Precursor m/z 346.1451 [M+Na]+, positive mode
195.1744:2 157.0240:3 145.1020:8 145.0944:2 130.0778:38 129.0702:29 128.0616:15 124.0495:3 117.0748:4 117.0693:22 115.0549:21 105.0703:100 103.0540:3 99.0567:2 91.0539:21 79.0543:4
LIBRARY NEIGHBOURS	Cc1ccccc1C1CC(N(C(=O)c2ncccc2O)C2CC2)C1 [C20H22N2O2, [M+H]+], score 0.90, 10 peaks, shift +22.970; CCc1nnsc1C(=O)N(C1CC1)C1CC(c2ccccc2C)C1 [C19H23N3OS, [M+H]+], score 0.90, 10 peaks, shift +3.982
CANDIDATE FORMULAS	C17H25NO3S (+1.1 ppm), C17H23ClFN3 (-1.8 ppm), C13H24F2N3O2P (-4.8 ppm), C10H22FN7O2S (+5.9 ppm); 27 CHNOPSFCl formulas within 10 ppm
FORMULA	C17H25NO3S
FRAGMENTS	145.1020 C11H13+, 130.0778 C10H10+, 129.0702 C10H9+, 105.0703 C8H9+, 91.0539 C7H7+, 79.0543 C6H7+
SMILES	Cc1ccccc1C(NS(=O)(=O)CC1CCOCC1)C1CC1
INSTRUMENT	Bruker timsTOF Pro 2
COLLISION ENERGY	60 eV
CCS	182.7
